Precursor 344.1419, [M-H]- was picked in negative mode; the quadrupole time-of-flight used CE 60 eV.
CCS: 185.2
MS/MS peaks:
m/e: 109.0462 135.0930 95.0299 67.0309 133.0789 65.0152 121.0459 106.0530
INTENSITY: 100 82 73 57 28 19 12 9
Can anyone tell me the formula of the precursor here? C18H19FN3O3-
m/z 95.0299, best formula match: C6H4F-
Name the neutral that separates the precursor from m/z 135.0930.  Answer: C10H8FNO3
Identify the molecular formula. C18H20FN3O3
Total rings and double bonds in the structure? 10
Present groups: carboxylic acid; amide; benzene ring; pyrazole; aryl fluoride
Identify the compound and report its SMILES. O=C(NC(Cc1ccc(F)cc1)C(=O)O)c1ccn(C2CCCC2)n1
